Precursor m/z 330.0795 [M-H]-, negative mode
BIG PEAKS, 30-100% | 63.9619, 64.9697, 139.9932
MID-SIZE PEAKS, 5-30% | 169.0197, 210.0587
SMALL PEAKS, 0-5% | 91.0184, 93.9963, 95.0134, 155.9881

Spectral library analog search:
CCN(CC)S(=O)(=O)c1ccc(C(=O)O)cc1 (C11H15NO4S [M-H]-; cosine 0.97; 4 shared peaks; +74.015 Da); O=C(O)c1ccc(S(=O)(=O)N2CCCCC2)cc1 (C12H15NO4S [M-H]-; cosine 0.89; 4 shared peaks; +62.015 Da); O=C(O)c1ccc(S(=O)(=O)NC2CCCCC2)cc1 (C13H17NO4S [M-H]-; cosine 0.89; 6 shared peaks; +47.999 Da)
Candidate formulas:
C10H11F6N5O (0.0 ppm), C12H24Cl2NO3P (-0.9 ppm), C21H9N5 (+3.0 ppm), C17H17NO4S (-3.2 ppm); 36 CHNOPSFCl formulas within 5 ppm
Formula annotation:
C17H17NO4S
Precursor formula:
C17H16NO4S-
Output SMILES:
CN(C1CCc2ccccc21)S(=O)(=O)c1ccc(C(=O)O)cc1
Instrument:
Orbitrap ID-X
Collision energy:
NCE 60
